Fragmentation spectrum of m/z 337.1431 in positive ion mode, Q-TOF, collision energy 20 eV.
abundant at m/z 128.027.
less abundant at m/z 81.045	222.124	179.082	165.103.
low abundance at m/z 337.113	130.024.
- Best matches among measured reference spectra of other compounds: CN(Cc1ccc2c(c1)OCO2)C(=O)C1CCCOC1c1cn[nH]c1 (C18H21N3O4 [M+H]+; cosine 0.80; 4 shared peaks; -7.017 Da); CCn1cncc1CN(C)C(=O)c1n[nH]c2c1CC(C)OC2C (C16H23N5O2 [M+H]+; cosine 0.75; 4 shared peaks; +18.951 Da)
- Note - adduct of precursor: [M+H]+
- Calculate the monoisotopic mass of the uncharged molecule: 336.1353
- Which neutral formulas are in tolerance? C16H21ClN4O2 (+1.5 ppm), C18H21FO5 (-4.4 ppm), C8H22F2N6O4S (-9.8 ppm); 63 CHNOPSFCl formulas within 10 ppm
- State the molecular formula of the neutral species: C16H21ClN4O2
- Ion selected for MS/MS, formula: C16H22ClN4O2+
- Assign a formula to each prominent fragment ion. 222.124 C11H16N3O2+, 179.082 C9H11N2O2+, 165.103 C9H13N2O+, 128.027 C6H7ClN+, 81.045 C4H5N2+
- What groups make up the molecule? amide; pyrazole; aryl chloride
- Give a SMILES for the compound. CN(Cc1cc(Cl)cn1C)C(=O)C1CCCOC1c1cn[nH]c1
- Identified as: (2R,3R)-N-[(4-chloro-1-methyl-1H-pyrrol-2-yl)methyl]-N-methyl-2-(1H-pyrazol-4-yl)oxane-3-carboxamide
